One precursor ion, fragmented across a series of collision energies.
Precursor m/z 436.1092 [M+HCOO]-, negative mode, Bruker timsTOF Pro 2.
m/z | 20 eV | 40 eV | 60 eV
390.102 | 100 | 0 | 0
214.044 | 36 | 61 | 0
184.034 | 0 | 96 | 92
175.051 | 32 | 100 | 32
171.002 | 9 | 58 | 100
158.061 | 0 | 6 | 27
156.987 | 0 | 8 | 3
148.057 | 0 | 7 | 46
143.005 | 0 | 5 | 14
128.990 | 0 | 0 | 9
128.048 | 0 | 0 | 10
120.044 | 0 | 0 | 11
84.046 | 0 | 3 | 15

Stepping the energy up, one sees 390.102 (C19H18ClFN3O3-) lose its lead to 171.002 (C8H5ClFO-).
fragments: 390.102 C19H18ClFN3O3-, 214.044 C10H10ClFNO-, 184.034 C9H8ClFN-, 175.051 C9H7N2O2-, 171.002 C8H5ClFO-, 158.061 C10H8NO-, 148.057 C9H7FN-, 143.005 C7H5ClF-
formula: C19H19ClFN3O3
smiles: NC(=O)c1ccc(CNC(=O)N2CCOC(c3ccc(F)c(Cl)c3)C2)cc1
